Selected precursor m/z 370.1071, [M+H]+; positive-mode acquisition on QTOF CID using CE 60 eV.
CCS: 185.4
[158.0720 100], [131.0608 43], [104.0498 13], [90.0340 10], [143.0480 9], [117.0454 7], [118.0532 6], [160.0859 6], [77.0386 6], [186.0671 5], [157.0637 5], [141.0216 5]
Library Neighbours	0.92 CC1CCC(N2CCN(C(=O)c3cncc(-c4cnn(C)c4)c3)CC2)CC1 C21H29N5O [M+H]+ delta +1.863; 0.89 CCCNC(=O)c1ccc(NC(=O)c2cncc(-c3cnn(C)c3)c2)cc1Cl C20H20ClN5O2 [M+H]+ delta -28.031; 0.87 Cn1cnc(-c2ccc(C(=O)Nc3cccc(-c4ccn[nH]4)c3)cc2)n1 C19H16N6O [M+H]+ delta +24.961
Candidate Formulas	C18H16ClN5O2 (+1.5 ppm), C14H21ClFNO7 (+2.1 ppm), C10H23ClF2N3O5P (-9.1 ppm), C8H19ClF3N7O2S (+9.9 ppm); 120 CHNOPSFCl formulas within 10 ppm
Formula	C18H16ClN5O2
Precursor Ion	C18H17ClN5O2+
Diagnostic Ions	77.0386 = phenyl
Groups	amide, benzene ring, pyridine, pyrazole, aryl chloride
Smiles	CC(=O)Nc1ccc(NC(=O)c2cncc(-c3cnn(C)c3)c2)cc1Cl
